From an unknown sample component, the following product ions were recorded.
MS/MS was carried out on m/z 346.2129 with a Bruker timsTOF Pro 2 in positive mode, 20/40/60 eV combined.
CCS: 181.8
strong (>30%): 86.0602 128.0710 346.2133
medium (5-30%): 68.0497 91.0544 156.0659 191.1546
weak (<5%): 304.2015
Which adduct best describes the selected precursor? [M+H]+
Exact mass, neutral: 345.2052
Elemental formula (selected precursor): C19H28N3O3+
Are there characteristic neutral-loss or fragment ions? 91.0544 = benzyl/tropylium
Molecular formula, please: C19H27N3O3
Structural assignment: CC(=O)N1CC(O)CC1C(=O)N1CCN(Cc2ccccc2)CC1C
